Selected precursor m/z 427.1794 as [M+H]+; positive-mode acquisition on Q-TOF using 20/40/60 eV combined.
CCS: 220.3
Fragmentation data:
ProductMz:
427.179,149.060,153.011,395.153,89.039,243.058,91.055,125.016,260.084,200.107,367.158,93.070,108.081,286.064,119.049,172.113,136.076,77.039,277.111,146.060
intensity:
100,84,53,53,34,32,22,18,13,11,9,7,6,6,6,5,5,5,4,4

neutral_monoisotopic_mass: 426.1710
Precursor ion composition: C24H28ClN2O3+
Top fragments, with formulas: 395.153 C23H24ClN2O2+; 260.084 C15H15ClNO+; 243.058 C15H12ClO+; 153.011 C8H6ClO+; 149.060 C9H9O2+; 125.016 C7H6Cl+; 91.055 C7H7+; 89.039 C7H5+
Assignment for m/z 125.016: C7H6Cl+
Which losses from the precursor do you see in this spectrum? CH4O (methanol) to 395.153
Characteristic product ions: 125.016 = chlorobenzyl, 91.055 = benzyl/tropylium
MolecularFormula: C24H27ClN2O3
How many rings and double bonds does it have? 12
What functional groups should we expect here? amide; methoxy; benzene ring; pyrrolidine; aryl chloride
Propose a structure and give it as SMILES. COCc1ccc(C(=O)N2CCC3(CC(NC(=O)c4ccc(C)c(Cl)c4)C3)C2)cc1
Library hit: 3-chloro-N-{6-[4-(methoxymethyl)benzoyl]-6-azaspiro[3.4]octan-2-yl}-4-methylbenzamide
